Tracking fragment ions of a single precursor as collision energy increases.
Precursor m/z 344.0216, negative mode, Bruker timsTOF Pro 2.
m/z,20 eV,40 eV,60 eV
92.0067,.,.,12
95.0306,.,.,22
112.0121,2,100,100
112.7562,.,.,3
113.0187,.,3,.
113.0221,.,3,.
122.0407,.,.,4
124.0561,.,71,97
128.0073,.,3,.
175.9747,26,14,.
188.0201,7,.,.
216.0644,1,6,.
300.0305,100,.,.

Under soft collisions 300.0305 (C13H9F3NO2S-) leads; under hard collisions 112.0121 (C6H2F2-) leads.
ADDUCT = [M-H]-
FORMULA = C14H10F3NO4S
SMILES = O=C(O)c1cc(S(=O)(=O)N(C)c2ccc(F)cc2)c(F)cc1F
NAME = 2,4-difluoro-5-[(4-fluorophenyl)(methyl)sulfamoyl]benzoic acid
